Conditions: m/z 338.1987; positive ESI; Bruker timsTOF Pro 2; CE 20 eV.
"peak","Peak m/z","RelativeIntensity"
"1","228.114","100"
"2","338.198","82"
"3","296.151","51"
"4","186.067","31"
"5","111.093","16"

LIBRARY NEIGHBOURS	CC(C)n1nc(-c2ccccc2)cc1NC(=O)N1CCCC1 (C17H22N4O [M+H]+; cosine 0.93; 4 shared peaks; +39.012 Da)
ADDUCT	[M+H]+
CANDIDATE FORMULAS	C16H24FN5O2 (+0.1 ppm), C18H28ClN3O (-2.0 ppm), C19H23N5O (+3.4 ppm), C14H23F4N5 (+7.3 ppm), C13H28ClN5O3 (+10.0 ppm); 22 CHNOPSFCl formulas within 10 ppm
FORMULA	C19H23N5O
PRECURSOR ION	C19H24N5O+
GROUPS	nitrile; urea; benzene ring; pyrazole
SMILES	CC(C)n1nc(-c2ccccc2)cc1NC(=O)N(CCC#N)C1CC1
NAME	3-(2-cyanoethyl)-3-cyclopropyl-1-[3-phenyl-1-(propan-2-yl)-1H-pyrazol-5-yl]urea
